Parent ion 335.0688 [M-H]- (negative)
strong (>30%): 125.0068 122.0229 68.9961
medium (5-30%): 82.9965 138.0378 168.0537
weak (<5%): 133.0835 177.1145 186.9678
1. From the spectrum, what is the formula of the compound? C13H15F3N2O3S
2. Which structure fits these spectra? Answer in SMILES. O=C(CC(=O)N1CCOC(c2cccs2)C1)NCC(F)(F)F
3. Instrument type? Bruker timsTOF Pro 2
4. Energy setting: 40 eV
5. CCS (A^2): 179.8
